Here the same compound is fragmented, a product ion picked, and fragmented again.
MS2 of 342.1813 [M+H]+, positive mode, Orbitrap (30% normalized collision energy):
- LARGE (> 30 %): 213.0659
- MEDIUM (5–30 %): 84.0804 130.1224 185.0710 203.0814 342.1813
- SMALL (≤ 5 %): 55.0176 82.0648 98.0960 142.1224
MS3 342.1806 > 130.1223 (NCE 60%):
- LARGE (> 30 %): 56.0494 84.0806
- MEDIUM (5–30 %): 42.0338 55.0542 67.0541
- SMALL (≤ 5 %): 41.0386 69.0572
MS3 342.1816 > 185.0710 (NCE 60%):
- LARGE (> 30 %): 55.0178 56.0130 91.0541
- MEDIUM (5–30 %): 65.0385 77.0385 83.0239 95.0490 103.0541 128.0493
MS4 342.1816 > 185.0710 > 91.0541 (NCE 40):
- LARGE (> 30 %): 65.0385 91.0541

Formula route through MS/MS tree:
C19H24N3O3+ -(C12H8N2O2)-> C7H16NO+
C19H24N3O3+ -(C8H15NO2)-> C11H9N2O+
- So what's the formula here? C19H23N3O3
- Identify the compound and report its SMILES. CCOC1CCCN(C(=O)Cn2cnc(-c3ccccc3)cc2=O)C1
